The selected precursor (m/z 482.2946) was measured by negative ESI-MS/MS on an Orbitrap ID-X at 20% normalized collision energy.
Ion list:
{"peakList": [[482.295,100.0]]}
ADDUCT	[M-H]-
NEUTRAL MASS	483.3018
FORMULA	C26H45NO5S
RDBE	5
